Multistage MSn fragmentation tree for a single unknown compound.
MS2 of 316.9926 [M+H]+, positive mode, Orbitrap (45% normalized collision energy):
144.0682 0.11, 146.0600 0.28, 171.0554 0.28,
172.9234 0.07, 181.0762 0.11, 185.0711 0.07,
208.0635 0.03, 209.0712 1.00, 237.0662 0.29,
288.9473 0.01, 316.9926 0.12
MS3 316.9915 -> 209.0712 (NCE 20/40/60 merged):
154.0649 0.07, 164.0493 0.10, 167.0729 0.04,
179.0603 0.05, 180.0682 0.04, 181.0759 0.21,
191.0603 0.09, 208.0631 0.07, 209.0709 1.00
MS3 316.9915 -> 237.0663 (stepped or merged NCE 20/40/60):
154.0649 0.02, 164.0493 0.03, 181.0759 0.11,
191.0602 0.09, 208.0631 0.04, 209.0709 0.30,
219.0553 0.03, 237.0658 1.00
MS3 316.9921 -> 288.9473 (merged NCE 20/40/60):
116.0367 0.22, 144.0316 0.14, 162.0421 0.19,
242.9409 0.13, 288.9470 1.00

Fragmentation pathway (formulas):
C14H10BrN2O2+ -(CHBrO)-> C13H9N2O+
C14H10BrN2O2+ -(BrH)-> C14H9N2O2+
{"formula": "C14H9BrN2O2", "smiles": "O=C(Nc1cccc2ncccc12)c1ccc(Br)o1", "name": "5-bromo-N-(5-quinolinyl)-2-furamide"}
